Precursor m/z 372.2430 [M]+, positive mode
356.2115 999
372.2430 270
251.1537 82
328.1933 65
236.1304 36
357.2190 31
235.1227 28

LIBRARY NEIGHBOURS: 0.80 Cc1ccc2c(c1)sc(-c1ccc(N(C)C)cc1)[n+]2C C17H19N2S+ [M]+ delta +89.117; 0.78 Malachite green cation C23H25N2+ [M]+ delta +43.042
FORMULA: C25H30N3+
FRAGMENTS: 357.2190 C24H27N3+; 356.2115 C24H26N3+; 328.1933 C23H24N2+; 251.1537 C17H19N2+; 236.1304 C16H16N2+
CLASS: Diphenylmethanes
GROUPS: aniline nitrogen; benzene ring
SMILES: CN(C)c1ccc(C(=C2C=CC(=[N+](C)C)C=C2)c2ccc(N(C)C)cc2)cc1
NAME: Gentian violet cation
INSTRUMENT: Orbitrap ID-X
COLLISION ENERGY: NCE 60
